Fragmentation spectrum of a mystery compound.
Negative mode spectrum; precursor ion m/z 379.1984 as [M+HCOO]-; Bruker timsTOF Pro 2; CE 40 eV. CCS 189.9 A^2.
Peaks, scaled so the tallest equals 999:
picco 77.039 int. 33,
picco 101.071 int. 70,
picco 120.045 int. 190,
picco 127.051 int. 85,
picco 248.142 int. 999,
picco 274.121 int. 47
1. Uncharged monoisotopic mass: 334.2005
2. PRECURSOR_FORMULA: C18H27N4O5-
3. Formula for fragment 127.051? C5H7N2O2-
4. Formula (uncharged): C17H26N4O3
5. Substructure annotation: amide; urea; benzene ring
6. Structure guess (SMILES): C(CNC(=O)c1ccccc1)NC(=O)C(C)(C)NC(=O)NCCC
